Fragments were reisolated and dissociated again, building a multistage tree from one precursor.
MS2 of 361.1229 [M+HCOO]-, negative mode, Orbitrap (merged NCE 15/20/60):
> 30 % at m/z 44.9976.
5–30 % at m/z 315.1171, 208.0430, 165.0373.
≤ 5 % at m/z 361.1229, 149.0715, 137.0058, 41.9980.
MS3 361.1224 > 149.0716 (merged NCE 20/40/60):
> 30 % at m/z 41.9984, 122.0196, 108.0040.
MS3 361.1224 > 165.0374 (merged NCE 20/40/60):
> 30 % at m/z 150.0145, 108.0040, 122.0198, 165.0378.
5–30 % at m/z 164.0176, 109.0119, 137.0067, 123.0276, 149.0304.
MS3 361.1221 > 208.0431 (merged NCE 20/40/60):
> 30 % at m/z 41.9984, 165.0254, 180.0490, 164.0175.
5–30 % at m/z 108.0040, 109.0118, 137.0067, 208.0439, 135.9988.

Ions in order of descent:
C18H21N2O4S- -(C10H12O3S)-> C8H9N2O-
C18H21N2O4S- -(C9H12N2O3)-> C9H9OS-
C18H21N2O4S- -(C8H11NO2)-> C10H10NO2S-
What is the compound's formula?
C17H20N2O2S
Deduced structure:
CSc1ccc(C(O)CNC(=O)NCc2ccccc2)cc1
